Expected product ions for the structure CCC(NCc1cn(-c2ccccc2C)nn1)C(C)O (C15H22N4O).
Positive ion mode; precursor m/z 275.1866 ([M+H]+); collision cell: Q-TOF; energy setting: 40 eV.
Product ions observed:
- HIGH (> 30 %): 80.0496 [C5H6N+] 81.0574 [C5H7N+] 107.0731 108.0810 144.0813 146.0843
- MID (5–30 %): 68.0497 [C4H6N+] 77.0387 [C6H5+] 79.0541 [C6H7+] 82.0400 [C3H4N3+] 91.0541 [C7H7+] 93.0577 94.0655 96.0806 [C6H10N+] 106.0647 115.0543 120.0807 132.0814 143.0733 189.1135 [C10H13N4+]
